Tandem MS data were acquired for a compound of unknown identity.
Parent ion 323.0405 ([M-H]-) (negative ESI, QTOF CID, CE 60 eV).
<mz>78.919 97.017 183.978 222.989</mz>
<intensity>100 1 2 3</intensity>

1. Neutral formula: C14H17BrN2O2
2. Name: N-{[(4-bromo-2-methylphenyl)carbamoyl]methyl}pent-4-enamide
3. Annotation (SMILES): C=CCCC(=O)NCC(=O)Nc1ccc(Br)cc1C
